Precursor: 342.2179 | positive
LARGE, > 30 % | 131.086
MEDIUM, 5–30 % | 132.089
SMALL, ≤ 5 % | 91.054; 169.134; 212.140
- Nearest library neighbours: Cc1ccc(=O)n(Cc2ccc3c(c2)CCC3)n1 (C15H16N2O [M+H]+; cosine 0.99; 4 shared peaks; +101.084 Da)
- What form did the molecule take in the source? [M+H]+
- What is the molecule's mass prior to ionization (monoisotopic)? 341.2103
- Formulas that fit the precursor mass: C20H27N3O2 (+0.9 ppm), C13H27N9S (-1.1 ppm), C14H33Cl2N5 (-2.0 ppm), C17H28FN3O3 (-2.5 ppm), C15H33FNO4P (-7.3 ppm); 28 CHNOPSFCl formulas within 10 ppm
- what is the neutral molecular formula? C20H27N3O2
- Assign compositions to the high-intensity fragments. 131.086 C10H11+; 91.054 C7H7+
- Note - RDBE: 9
- Deduced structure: O=C(NC(c1ccccc1)C1CC1)N1CCCN(C(=O)C2CC2)CC1
- MS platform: Bruker timsTOF Pro 2
- Collision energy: 20 eV
- CCS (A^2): 179.2
